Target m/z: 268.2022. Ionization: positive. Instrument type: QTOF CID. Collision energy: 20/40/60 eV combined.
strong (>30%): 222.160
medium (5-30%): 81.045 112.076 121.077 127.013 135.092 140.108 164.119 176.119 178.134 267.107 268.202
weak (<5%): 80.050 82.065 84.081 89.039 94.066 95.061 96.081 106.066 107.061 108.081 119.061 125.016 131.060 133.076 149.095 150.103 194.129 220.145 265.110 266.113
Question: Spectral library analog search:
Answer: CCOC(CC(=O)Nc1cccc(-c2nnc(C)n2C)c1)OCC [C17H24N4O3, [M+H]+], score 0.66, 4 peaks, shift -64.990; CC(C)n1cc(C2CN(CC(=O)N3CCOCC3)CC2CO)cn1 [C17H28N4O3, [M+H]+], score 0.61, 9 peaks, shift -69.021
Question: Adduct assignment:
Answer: [M+H]+
Question: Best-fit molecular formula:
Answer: C14H25N3O2
Question: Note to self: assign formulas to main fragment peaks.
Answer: 222.160 C12H20N3O+; 140.108 C8H14NO+; 81.045 C4H5N2+
Question: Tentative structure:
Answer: CCOC(CN1CCCC(c2ccn[nH]2)C1)OCC
